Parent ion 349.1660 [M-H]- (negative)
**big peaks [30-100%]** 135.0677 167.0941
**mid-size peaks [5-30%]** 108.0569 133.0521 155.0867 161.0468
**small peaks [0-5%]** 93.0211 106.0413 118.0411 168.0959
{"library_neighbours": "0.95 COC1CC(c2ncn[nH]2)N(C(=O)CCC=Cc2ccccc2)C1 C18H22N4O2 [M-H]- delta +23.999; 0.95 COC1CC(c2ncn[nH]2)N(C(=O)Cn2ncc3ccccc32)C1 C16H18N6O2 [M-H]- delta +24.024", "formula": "C20H22N4O2", "precursor_ion": "C20H21N4O2-", "fragments": "167.0941 C7H11N4O-, 135.0677 C6H7N4-, 108.0569 C5H6N3-", "smiles": "COC1CC(c2ncn[nH]2)N(C(=O)C(C)c2ccc3ccccc3c2)C1", "instrument": "Bruker timsTOF Pro 2", "collision_energy": "40 eV", "ccs": "192.9"}
